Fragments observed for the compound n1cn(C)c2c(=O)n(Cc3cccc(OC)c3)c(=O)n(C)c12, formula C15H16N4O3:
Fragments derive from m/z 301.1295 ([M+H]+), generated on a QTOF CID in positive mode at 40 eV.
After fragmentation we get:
77.0387 (9), 78.0464 (3), 83.0605 (3), 91.0545 (31), 106.0415 (4), 110.0716 (9), 121.0652 (100), 123.0430 (2), 136.0508 (3), 138.0666 (29), 165.0776 (4), 193.0732 (9)
Collision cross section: 174.1
